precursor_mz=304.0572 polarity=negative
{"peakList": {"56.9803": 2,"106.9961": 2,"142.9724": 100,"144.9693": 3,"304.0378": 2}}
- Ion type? [M-H]-
- Formula: C16H16ClNOS
- Identify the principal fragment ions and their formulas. 142.9724 C6H4ClS-
- Detected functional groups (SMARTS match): amide; thioether; benzene ring; aryl chloride
- Molecular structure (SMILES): Cc1ccc(NC(=O)CCSc2ccc(Cl)cc2)cc1
- Instrument: Orbitrap ID-X, MSn scans merged into one pseudo-MS2
- Energy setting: stepped or merged NCE 15/20/40/60
